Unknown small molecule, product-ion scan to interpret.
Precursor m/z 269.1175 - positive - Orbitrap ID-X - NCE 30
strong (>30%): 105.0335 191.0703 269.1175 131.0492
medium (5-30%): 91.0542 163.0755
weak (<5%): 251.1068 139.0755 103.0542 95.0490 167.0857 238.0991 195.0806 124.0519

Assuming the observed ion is [M+H]+, M is 269.1175 - 1.0073 = 268.1102 Da.
5 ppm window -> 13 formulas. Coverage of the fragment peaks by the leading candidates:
C17H16O3 +1.0 ppm, 100%
C14H17FO4 -3.2 ppm, 94%
C11H17N4O2P +4.9 ppm, 76%
Most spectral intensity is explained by C17H16O3; it sits at +1.0 ppm with RDBE 10.
Reading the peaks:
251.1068 C17H15O2+, loss of water (H2O)
191.0703 C11H11O3+, loss of benzene (C6H6)
163.0755 C10H11O2+, loss of C7H6O
131.0492 C9H7O+, loss of C8H10O2
105.0335 C7H5O+, loss of C10H12O2; benzoyl
91.0542 C7H7+, loss of C10H10O3; benzyl/tropylium
Bond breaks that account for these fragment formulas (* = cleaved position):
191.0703 *C(=O)C=Cc1ccc(OC)c(OC)c1
163.0755 *C=Cc1ccc(OC)c(OC)c1
131.0492 *C=CC(=O)c1ccccc1
105.0335 *C(=O)c1ccccc1
Everything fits 3,4-Dimethoxychalcone, C17H16O3, SMILES COc1ccc(C=CC(=O)c2ccccc2)cc1OC.
